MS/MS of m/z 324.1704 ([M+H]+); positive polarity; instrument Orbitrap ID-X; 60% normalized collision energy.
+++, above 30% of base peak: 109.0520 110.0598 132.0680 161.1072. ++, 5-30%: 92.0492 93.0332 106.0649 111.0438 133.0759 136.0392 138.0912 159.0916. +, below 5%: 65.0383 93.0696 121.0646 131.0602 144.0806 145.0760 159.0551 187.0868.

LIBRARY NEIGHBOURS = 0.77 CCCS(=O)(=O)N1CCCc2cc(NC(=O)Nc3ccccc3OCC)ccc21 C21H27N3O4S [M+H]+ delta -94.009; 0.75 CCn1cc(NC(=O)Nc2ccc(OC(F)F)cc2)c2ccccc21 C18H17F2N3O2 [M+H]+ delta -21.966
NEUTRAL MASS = 323.1634
CANDIDATE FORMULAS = C9H19F2N9O2 (+0.5 ppm), C19H21N3O2 (-0.8 ppm), C12H21N9S (-2.9 ppm), C12H18FN9O (+4.0 ppm); 14 CHNOPSFCl formulas within 5 ppm
FORMULA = C19H21N3O2
SMILES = CCOc1ccccc1NC(=O)Nc1cn(CC)c2ccccc12
